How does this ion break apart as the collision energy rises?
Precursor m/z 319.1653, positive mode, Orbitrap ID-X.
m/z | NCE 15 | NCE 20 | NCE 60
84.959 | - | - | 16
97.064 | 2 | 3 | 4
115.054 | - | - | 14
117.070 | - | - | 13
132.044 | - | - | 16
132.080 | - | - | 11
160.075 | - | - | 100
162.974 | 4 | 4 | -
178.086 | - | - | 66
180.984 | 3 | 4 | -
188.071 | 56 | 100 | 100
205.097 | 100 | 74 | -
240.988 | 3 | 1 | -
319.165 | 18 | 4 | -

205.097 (C11H13N2O2+) rules the low-energy spectrum, and 188.071 (C11H10NO2+) rules the high-energy one.
{"adduct": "[M+H]+", "fragments": "205.097 C11H13N2O2+, 188.071 C11H10NO2+, 178.086 C10H12NO2+, 160.075 C10H10NO+, 132.080 C9H10N+, 132.044 C8H6NO+, 117.070 C9H9+, 115.054 C9H7+", "formula": "C17H22N2O4", "smiles": "O=C(NC1(CO)CCOCC1)c1cccc(N2CCCC2=O)c1"}
